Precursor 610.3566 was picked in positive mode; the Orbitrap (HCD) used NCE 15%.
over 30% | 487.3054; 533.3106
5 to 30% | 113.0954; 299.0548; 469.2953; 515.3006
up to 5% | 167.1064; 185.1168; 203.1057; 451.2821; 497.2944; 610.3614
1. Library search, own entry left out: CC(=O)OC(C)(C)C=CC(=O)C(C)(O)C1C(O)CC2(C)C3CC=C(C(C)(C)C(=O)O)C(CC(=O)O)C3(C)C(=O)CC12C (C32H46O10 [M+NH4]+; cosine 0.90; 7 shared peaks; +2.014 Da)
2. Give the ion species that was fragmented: [M+NH4]+
3. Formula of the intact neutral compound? C32H48O10
4. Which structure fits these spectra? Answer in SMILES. CC(=O)OC(C)(C)CCC(=O)C(C)(O)C1C(O)CC2(C)C3CC=C(C(C)(C)C(=O)O)C(CC(=O)O)C3(C)C(=O)CC12C
5. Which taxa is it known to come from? Trichosanthes cucumeroides
